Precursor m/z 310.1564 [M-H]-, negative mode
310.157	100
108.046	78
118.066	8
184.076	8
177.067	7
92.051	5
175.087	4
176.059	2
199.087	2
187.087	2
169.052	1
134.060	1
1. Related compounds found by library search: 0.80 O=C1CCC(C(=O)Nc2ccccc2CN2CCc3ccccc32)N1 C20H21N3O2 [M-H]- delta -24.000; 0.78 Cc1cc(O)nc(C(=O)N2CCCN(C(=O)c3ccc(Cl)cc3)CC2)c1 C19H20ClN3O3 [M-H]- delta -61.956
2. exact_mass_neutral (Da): 311.1634
3. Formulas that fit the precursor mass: C18H21N3O2 (+1.0 ppm), C10H25N5O4S (+3.1 ppm), C11H18FN9O (+5.9 ppm), C14H17N9 (+9.6 ppm), C15H25N3O2S (-9.9 ppm); 26 CHNOPSFCl formulas within 10 ppm
4. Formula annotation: C18H21N3O2
5. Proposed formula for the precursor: C18H20N3O2-
6. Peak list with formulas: 184.076 C12H10NO-; 177.067 C9H9N2O2-; 175.087 C10H11N2O-; 118.066 C8H8N-; 108.046 C6H6NO-; 92.051 C6H6N-
7. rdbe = 10
8. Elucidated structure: N1(c2ccccc2)CCCN(C(=O)c2cc(C)cc(O)n2)CC1
9. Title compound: 4-methyl-6-(4-phenyl-1,4-diazepane-1-carbonyl)pyridin-2-ol
10. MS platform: Bruker timsTOF Pro 2
11. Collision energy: 20/40/60 eV combined
12. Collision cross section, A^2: 179.8
